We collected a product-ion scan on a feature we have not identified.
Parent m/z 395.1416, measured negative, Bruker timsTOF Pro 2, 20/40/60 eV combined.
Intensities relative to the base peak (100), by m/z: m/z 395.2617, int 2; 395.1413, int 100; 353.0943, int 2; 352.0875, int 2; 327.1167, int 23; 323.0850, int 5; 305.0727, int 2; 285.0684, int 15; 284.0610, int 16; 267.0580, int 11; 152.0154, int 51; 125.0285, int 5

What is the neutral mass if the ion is [M-H]-? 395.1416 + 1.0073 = 396.1489 Da.
138 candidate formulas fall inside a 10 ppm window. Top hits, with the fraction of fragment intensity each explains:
C22H21FN2O4 +0.9 ppm, 100%
C16H25N6O2PS -2.2 ppm, 100%
C14H25FN4O6S +2.5 ppm, 100%
Fragment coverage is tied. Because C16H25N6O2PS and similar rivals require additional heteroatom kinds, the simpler C22H21FN2O4 is chosen (+0.9 ppm; RDBE 13).
Here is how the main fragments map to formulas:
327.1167 C18H16FN2O3-, loss of C4H4O
323.0850 C18H12FN2O3-, loss of C4H8O
285.0684 C15H10FN2O3-, loss of C7H10O
284.0610 C15H9FN2O3-, loss of C7H11O
267.0580 C15H8FN2O2-, loss of C7H12O2
152.0154 C7H3FNO2-, loss of C15H17NO2
125.0285 C6H4FNO-, loss of C16H16NO3
Fragment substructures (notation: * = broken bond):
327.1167 *C(=O)Nc1cc(C(=O)Nc2ccc(F)cc2OCCC)ccc1C
323.0850 *c1cc(F)ccc1NC(=O)c1ccc(*)c(NC(=O)c2ccco2)c1
285.0684 *Oc1cc(F)ccc1NC(=O)c1ccc(C)c(NC(*)=O)c1
284.0610 *Oc1cc(F)ccc1NC(=O)c1ccc(C)c(NC(*)=O)c1
It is N-{5-[(4-fluoro-2-propoxyphenyl)carbamoyl]-2-methylphenyl}furan-2-carboxamide, C22H21FN2O4; SMILES string CCCOc1cc(F)ccc1NC(=O)c1ccc(C)c(NC(=O)c2ccco2)c1.
